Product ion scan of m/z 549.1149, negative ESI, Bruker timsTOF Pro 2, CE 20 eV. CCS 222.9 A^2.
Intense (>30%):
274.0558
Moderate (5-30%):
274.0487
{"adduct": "[2M-H]-", "formula": "C14H13NO3S", "fragments": "274.0558 C14H12NO3S-"}
